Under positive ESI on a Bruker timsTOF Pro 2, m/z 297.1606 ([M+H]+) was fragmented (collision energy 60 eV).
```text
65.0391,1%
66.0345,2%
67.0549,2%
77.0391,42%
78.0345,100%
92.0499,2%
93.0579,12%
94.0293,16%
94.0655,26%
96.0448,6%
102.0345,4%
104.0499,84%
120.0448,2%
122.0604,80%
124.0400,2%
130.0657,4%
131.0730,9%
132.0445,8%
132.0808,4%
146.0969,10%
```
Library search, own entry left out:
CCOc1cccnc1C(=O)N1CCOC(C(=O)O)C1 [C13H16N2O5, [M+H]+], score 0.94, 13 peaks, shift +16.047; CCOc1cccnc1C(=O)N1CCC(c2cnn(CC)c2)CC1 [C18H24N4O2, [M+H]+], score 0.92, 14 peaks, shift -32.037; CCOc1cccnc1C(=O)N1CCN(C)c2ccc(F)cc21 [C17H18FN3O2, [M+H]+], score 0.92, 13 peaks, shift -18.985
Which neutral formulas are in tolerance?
C10H22ClFN6O (+1.9 ppm), C18H20N2O2 (+2.9 ppm), C8H18F2N8O2 (+4.2 ppm); 23 CHNOPSFCl formulas within 10 ppm
What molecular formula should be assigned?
C18H20N2O2
Fragmentation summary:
122.0604 C7H8NO+; 104.0499 C7H6N+; 94.0655 C6H8N+; 78.0345 C5H4N+; 77.0391 C6H5+
Best-matching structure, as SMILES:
CCOc1cccnc1C(=O)N1CCc2cc(C)c(C)cc21
